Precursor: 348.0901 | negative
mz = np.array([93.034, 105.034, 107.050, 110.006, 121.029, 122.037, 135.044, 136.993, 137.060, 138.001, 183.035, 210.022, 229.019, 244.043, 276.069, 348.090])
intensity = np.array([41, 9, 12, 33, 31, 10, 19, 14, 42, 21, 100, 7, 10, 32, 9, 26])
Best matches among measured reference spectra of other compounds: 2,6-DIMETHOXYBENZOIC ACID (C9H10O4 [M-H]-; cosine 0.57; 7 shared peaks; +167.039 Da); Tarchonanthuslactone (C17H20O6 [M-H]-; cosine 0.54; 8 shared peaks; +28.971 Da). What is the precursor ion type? [M-H]-. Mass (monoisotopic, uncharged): 349.0984. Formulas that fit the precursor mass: C11H22Cl2FN3O4 (+0.7 ppm), C17H19NO5S (-2.9 ppm), C13H20F5NS2 (+4.7 ppm); 44 CHNOPSFCl formulas within 5 ppm. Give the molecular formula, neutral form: C17H19NO5S. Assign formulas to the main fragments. 137.060 C8H9O2-, 110.006 C5H4NS-, 93.034 C6H5O-. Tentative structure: CCOC(=O)c1sc(NC(=O)c2c(OC)cccc2OC)cc1C. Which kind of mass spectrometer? Orbitrap ID-X. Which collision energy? NCE 45%.
